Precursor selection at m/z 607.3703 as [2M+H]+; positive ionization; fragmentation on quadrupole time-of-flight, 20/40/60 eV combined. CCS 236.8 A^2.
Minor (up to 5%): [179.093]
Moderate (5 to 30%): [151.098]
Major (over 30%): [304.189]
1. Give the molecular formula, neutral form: C14H21N7O
2. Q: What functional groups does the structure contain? amide, tertiary amine, pyrazole
3. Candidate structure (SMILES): Cc1cnn(CCNC(=O)C2Cn3c(C)nnc3CN2C)c1
